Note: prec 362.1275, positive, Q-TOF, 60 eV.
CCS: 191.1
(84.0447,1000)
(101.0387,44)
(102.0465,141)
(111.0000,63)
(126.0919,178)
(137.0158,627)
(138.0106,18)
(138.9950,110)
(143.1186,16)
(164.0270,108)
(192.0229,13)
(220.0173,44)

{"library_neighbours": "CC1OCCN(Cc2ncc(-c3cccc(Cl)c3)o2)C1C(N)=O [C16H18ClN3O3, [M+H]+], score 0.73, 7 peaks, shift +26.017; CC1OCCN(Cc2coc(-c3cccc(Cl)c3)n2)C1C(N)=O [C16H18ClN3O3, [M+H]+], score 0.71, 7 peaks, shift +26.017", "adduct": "[M+H]+", "formula": "C18H20ClN3O3", "fragments": "164.0270 C9H7ClN+; 126.0919 C7H12NO+; 84.0447 C4H6NO+", "smiles": "CC(C)N1CC(NC(=O)Cc2coc(-c3ccc(Cl)cc3)n2)CC1=O"}
